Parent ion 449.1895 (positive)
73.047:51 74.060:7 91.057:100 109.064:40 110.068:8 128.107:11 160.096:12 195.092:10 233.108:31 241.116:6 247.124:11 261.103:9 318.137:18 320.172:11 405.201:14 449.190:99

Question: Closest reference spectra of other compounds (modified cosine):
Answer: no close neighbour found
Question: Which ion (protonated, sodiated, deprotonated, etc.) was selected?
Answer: [M+H]+
Question: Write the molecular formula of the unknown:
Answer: C25H28N2O4Si
Question: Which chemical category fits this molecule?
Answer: Camptothecins
Question: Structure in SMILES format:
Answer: CCC1(O)C(=O)OCc2c1cc1n(c2=O)Cc2c-1nc1ccccc1c2CC[Si](C)(C)C
Question: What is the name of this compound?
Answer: Karenitecin
Question: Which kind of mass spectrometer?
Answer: Orbitrap ID-X
Question: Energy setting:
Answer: stepped or merged NCE 15/20/60
